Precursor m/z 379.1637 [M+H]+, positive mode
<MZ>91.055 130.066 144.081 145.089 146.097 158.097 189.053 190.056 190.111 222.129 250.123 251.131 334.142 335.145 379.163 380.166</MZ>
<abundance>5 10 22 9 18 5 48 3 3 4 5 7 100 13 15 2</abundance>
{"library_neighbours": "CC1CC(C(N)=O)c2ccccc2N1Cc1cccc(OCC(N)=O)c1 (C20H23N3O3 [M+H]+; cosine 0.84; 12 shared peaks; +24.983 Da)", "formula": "C20H21F3N2O2", "rdbe": "10", "smiles": "CC1CC(C(N)=O)c2ccccc2N1Cc1cccc(OCC(F)(F)F)c1", "name": "2-methyl-1-{[3-(2,2,2-trifluoroethoxy)phenyl]methyl}-1,2,3,4-tetrahydroquinoline-4-carboxamide", "instrument": "Bruker timsTOF Pro 2", "collision_energy": "20/40/60 eV combined"}
